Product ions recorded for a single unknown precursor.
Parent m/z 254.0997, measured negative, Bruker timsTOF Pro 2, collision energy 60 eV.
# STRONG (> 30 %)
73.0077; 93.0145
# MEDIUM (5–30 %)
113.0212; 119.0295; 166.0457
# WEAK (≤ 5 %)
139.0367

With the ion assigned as [M-H]-, the free molecule has mass 254.0997 + 1.0073 = 255.1070.
16 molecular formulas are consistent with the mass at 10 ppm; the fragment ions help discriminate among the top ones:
C13H15F2NO2 -0.4 ppm, 100%
C8H21N3O2S2 -2.1 ppm, 69%
C16H14FNO +4.1 ppm, 90%
C13H18FNOS -9.2 ppm, 94%
m/z 113.0212 cannot arise from C13H18FNOS, but from C13H15F2NO2 it is readily C6H3F2-.
Top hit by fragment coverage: C13H15F2NO2 [-0.4 ppm, RDBE 6]
Candidate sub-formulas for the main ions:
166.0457 C9H6F2N-, loss of C4H8O2
119.0295 C8H4F-, loss of C5H10FNO2
113.0212 C6H3F2-, loss of C7H11NO2
93.0145 C6H2F-, loss of C7H12FNO2
73.0077 C6H-, loss of C7H13F2NO2
Substructures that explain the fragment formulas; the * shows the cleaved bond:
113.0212 *c1ccc(F)c(F)c1
ID: c1c(C(C)N2CCC(C(=O)O)C2)ccc(F)c1F  FORMULA: C13H15F2NO2
